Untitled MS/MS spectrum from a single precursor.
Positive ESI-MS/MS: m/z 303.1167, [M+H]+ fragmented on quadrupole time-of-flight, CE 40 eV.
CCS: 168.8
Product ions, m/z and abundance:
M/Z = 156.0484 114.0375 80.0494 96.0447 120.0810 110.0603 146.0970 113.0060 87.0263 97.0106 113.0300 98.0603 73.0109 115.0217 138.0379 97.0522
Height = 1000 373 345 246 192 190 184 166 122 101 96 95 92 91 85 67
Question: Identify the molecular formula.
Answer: C16H18N2O2S
Question: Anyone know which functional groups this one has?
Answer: amide, thioether, benzene ring
Question: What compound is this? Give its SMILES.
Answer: Cc1cc(CSC(C)C(=O)N2CCc3ccccc32)no1
